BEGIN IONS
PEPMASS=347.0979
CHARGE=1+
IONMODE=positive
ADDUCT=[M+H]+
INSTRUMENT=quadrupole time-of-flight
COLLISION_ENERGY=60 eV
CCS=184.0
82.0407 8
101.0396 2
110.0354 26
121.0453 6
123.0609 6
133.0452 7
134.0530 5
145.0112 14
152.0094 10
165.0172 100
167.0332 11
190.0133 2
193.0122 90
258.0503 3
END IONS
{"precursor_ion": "C16H16FN4O2S+", "formula": "C16H15FN4O2S", "smiles": "Cc1c(C(=O)Nc2ccn(CCC(N)=O)n2)sc2cc(F)ccc12"}
